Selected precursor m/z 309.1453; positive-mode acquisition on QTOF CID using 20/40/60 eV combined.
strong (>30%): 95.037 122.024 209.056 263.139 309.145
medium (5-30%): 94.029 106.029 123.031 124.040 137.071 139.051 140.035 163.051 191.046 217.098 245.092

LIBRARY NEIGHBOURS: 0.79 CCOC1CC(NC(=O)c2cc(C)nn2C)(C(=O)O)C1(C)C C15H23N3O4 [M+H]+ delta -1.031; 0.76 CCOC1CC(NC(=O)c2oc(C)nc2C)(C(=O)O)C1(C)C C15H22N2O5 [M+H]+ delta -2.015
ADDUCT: [M+H]+
FORMULA: C15H20N2O5
NEUTRAL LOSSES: CH2O2 (formic acid (or H2O + CO)) to 263.139
RDBE: 7
SMILES: CCOC1CC(NC(=O)c2cc[nH]c(=O)c2)(C(=O)O)C1(C)C
